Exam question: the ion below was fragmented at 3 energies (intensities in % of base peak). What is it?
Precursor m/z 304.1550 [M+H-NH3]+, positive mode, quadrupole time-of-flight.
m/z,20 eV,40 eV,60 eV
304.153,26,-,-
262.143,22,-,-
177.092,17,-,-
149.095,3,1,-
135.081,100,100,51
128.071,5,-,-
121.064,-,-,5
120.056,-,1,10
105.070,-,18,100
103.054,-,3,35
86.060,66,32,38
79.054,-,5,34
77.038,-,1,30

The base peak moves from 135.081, C9H11O+, at the lowest energy to 105.070, C8H9+, at the highest.
- What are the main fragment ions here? 262.143 C15H20NO3+; 177.092 C11H13O2+; 135.081 C9H11O+; 105.070 C8H9+; 103.054 C8H7+; 86.060 C4H8NO+; 79.054 C6H7+; 77.038 C6H5+
- Which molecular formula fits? C17H24N2O4
- Please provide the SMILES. COc1ccccc1C(C)CC(=O)N1CCOCC1CC(N)=O
